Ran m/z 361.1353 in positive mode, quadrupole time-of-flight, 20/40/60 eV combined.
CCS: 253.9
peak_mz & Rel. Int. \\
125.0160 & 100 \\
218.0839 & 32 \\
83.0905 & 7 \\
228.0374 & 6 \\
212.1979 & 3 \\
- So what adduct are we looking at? [M+NH4]+
- Formulas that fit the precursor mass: C16H22ClNO3S (+1.7 ppm), C10H17F3N5O3P (-1.9 ppm), C11H17ClF3N5O2 (-2.4 ppm), C11H20ClF2N5OS (-8.9 ppm), C9H21N5O5S2 (+8.9 ppm); 74 CHNOPSFCl formulas within 10 ppm
- Formula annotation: C16H22ClNO3S
- In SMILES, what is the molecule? CCN(Cc1cccc(Cl)c1)C(=O)C(C)(C)S(=O)(=O)C1CC1
- Name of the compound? N-[(3-chlorophenyl)methyl]-2-(cyclopropanesulfonyl)-N-ethyl-2-methylpropanamide
